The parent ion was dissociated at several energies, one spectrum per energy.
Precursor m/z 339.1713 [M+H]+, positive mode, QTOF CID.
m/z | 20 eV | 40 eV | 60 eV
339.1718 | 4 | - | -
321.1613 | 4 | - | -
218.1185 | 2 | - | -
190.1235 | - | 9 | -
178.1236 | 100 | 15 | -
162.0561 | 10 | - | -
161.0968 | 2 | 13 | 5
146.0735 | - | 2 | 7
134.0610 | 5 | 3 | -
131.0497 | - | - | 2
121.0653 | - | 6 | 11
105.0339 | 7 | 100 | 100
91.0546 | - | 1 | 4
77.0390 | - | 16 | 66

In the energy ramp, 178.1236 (C11H16NO+) starts as the base peak and 105.0339 (C7H5O+) ends as it.
1. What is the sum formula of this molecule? C20H22N2O3
2. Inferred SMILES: COc1ccc(C2CCN(C(=O)CNC(=O)c3ccccc3)C2)cc1
3. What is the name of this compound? N-{2-[3-(4-methoxyphenyl)pyrrolidin-1-yl]-2-oxoethyl}benzamide
